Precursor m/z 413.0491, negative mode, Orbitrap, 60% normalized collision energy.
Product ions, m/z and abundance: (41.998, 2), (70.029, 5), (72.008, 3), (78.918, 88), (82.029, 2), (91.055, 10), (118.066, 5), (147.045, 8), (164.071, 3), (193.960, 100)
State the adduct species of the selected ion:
[M-H]-
Exact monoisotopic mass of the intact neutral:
414.0579
Write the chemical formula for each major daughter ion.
193.960 C8H5BrN-, 147.045 C9H7O2-, 91.055 C7H7-, 78.918 Br-, 70.029 C3H4NO-
Which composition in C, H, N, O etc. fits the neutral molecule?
C20H19BrN2O3
DBE:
12
Groups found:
carboxylic acid; amide; benzene ring; indole; aryl bromide
Propose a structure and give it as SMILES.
O=C(CCn1ccc2cc(Br)ccc21)NC(Cc1ccccc1)C(=O)O
